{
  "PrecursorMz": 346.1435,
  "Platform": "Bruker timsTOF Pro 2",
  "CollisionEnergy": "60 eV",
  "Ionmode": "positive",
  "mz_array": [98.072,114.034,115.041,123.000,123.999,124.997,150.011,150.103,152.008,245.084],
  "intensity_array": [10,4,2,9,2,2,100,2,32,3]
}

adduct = [M+H]+
formula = C17H20ClN5O
smiles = c1cc(CN2CCCC(O)(Cc3nncn3C)C2)c(C#N)cc1Cl
